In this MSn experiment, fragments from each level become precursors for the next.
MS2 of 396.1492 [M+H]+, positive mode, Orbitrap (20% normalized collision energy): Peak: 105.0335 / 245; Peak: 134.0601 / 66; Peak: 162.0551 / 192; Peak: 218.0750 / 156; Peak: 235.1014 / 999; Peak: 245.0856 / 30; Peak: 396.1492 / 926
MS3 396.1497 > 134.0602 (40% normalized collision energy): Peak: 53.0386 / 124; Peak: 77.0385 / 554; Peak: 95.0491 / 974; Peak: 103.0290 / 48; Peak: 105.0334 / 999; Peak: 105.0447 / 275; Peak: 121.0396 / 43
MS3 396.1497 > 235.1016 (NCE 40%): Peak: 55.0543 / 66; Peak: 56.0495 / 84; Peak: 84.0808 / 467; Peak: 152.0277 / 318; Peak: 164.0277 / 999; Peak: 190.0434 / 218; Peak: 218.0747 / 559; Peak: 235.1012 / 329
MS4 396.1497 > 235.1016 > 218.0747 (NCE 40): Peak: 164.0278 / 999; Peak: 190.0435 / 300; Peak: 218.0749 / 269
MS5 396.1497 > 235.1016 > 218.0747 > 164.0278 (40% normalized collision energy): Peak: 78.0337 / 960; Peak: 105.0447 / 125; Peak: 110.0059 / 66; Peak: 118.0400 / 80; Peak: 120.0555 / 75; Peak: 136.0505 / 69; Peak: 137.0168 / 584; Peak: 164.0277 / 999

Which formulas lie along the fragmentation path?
C20H22N5O2S+ -(C12H14N4OS)-> C8H8NO+
C20H22N5O2S+ -(C9H7NO2)-> C11H15N4S+ -(H3N)-> C11H12N3S+ -(C4H6)-> C7H6N3S+
Assigned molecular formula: C20H21N5O2S. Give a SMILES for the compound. O=C(CNC(=O)c1ccccc1)NC1CCN(c2nc3cccnc3s2)CC1.
